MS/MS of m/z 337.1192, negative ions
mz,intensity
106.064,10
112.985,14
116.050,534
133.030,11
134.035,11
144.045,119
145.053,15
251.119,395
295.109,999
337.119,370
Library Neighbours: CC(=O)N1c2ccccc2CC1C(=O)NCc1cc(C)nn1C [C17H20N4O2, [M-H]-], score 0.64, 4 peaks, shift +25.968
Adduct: [M-H]-
Candidate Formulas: C19H18N2O4 (-0.5 ppm), C9H16F2N8O4 (+0.6 ppm), C13H19N6O3P (+2.5 ppm), C12H20F6N2S (+4.0 ppm), C10H23N6O3PS (-7.5 ppm); 73 CHNOPSFCl formulas within 10 ppm
Formula: C19H18N2O4
Precursor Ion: C19H17N2O4-
Neutral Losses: C2H2O (ketene) to 295.109
Smiles: CC(=O)N1c2ccccc2CC1C(=O)NCc1cccc(C(=O)O)c1
Name: 3-({[(2S)-1-acetyl-2,3-dihydro-1H-indol-2-yl]formamido}methyl)benzoic acid
Instrument: Bruker timsTOF Pro 2
Collision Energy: 20/40/60 eV combined
Ccs: 201.6
